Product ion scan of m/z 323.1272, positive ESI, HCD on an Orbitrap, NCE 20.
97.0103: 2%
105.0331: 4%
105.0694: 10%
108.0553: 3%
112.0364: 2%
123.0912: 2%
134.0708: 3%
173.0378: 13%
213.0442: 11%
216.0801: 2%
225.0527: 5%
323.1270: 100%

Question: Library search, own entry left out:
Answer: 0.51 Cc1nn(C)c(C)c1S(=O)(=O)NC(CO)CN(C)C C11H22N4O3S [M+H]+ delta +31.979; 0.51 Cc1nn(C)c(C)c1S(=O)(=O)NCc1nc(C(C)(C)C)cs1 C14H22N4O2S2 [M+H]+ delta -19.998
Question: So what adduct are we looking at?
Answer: [M+H]+
Question: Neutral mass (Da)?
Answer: 322.1212
Question: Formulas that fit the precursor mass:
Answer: C15H27ClOS2 (+2.3 ppm), C12H20ClFN4O3 (-2.7 ppm), C13H18N6O2S (-3.9 ppm), C15H21F3O2S (-4.7 ppm), C11H12F2N10 (-4.7 ppm); 31 CHNOPSFCl formulas within 5 ppm
Question: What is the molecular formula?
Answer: C13H18N6O2S
Question: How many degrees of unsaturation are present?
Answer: 8
Question: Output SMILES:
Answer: Cc1nn(C)c(C)c1S(=O)(=O)NC1CN(c2cnccn2)C1
Question: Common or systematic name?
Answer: 1,3,5-trimethyl-N-[1-(pyrazin-2-yl)azetidin-3-yl]-1H-pyrazole-4-sulfonamide
